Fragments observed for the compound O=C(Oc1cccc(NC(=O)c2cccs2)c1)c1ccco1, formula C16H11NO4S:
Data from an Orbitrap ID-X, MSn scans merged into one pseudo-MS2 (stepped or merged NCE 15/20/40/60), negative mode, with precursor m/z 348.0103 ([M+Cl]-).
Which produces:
strong (>30%): 82.996 [C4H3S-] 312.034 [C16H10NO4S-]
medium (5-30%): 134.025 [C7H4NO2-] 92.998 [C5HO2-] 228.030 [C12H6NO4-]
weak (<5%): 56.980
